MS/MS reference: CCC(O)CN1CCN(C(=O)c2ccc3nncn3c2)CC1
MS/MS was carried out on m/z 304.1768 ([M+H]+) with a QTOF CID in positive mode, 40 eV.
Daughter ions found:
91.0296 Th, 31 C5H3N2+ | 96.0559 Th, 21 | 97.0765 Th, 28 C5H9N2+ | 98.0969 Th, 21 C6H12N+ | 118.0405 Th, 30 C6H4N3+ | 119.0244 Th, 171 | 120.0561 Th, 34 C6H6N3+ | 146.0353 Th, 999 C7H4N3O+ | 148.0507 Th, 75 C7H6N3O+ | 172.0509 Th, 31 C9H6N3O+ | 189.0776 Th, 108 C9H9N4O+ | 215.0930 Th, 170 C11H11N4O+ | 243.1245 Th, 52 C13H15N4O+ | 244.1213 Th, 34 C12H14N5O+
CCS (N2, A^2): 182.4
